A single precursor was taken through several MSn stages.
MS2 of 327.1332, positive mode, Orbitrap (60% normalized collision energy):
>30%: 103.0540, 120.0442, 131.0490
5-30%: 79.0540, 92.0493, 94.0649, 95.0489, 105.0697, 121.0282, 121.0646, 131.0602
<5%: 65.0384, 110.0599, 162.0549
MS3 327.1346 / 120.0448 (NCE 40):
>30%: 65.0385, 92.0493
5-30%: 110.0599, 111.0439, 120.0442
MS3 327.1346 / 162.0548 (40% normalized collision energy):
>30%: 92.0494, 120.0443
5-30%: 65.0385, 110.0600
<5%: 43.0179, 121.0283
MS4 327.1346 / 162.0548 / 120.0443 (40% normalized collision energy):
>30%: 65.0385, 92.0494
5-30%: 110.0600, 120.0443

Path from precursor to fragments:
C18H19N2O4+, minus C11H13NO3 gives C7H6NO+
C18H19N2O4+, minus C9H11NO2 gives C9H8NO2+, minus C2H2O gives C7H6NO+
Question: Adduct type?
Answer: [M+H]+
Question: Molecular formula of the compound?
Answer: C18H18N2O4
Question: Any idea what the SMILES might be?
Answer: CC(=O)Nc1ccc(C(=O)NCCc2ccc(C(=O)O)cc2)cc1
